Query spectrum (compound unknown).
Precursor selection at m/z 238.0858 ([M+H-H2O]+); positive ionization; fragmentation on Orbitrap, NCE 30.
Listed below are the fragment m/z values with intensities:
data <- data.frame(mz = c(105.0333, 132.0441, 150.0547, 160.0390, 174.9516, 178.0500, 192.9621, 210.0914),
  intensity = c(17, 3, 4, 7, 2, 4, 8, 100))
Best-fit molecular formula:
C15H13NO3
Based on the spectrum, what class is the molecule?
Benzene and substituted derivatives / Benzophenones
Any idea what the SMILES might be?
Nc1c(CC(=O)O)cccc1C(=O)c1ccccc1
Which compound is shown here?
Amfenac
